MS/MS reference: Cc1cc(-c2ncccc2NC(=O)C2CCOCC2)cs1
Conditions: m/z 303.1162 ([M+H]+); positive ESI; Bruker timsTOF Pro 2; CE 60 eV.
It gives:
# Peak m/z  abundance  annotation
93.045  341  C5H5N2+
130.066  154
132.070  331  C8H8N2+
143.061  187  C9H7N2+
145.077  237  C9H9N2+
146.084  281  C9H10N2+
156.069  220  C10H8N2+
157.077  615  C10H9N2+
159.093  246  C10H11N2+
173.030  139  C10H7NS+
175.034  159  C9H7N2S+
191.064  1000  C10H11N2S+
Ion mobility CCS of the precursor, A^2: 171.8
